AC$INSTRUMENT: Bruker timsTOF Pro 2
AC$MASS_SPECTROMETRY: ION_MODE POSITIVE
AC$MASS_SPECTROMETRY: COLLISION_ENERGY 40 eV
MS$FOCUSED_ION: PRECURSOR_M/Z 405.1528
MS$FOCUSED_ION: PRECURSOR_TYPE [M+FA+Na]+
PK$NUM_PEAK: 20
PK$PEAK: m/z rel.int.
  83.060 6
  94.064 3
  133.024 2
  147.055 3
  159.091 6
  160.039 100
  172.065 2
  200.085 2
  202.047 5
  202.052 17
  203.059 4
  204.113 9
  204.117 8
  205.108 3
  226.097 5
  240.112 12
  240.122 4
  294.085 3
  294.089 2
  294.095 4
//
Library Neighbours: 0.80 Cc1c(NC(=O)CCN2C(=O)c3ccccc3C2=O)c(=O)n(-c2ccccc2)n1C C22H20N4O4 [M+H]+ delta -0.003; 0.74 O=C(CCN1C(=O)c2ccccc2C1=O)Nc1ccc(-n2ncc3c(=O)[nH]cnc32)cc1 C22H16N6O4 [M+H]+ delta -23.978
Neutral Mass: 336.1586
Formula: C19H20N4O2
Fragments: 160.039 C9H6NO2+; 94.064 C6H8N+
Smiles: C=CCOC(C)C(=O)Nc1ccc(Cc2nnc3ccccn23)cc1
Name: 2-(prop-2-en-1-yloxy)-N-[4-({[1,2,4]triazolo[4,3-a]pyridin-3-yl}methyl)phenyl]propanamide
